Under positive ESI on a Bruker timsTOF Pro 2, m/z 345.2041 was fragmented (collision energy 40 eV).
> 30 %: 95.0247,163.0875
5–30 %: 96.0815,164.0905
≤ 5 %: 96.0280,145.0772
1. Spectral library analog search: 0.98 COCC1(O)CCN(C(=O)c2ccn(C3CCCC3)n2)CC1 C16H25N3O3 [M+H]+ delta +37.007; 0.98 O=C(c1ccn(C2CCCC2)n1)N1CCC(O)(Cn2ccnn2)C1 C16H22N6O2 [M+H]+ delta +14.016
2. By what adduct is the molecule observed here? [M+H]+
3. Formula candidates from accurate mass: C11H30Cl2N8 (-0.7 ppm), C9H26ClFN10O (+1.3 ppm), C17H24N6O2 (+2.2 ppm), C11H26F2N6O4 (-4.5 ppm); 38 CHNOPSFCl formulas within 10 ppm
4. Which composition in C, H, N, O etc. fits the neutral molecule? C17H24N6O2
5. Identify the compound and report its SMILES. O=C(c1ccn(C2CCCC2)n1)N1CCCC(O)(Cn2ccnn2)C1
